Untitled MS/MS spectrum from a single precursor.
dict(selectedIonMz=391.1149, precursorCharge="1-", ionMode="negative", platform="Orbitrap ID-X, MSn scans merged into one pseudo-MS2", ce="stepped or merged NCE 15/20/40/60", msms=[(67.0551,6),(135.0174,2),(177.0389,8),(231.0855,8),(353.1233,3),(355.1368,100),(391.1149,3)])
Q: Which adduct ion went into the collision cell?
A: [M+Cl]-
Q: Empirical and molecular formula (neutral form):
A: C16H19F3N4O2
Q: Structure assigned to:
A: Ketohexokinase inhibitor 1
Q: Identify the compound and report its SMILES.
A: CC1CCN1c1nc(N2CC3C(CC(=O)O)C3C2)cc(C(F)(F)F)n1
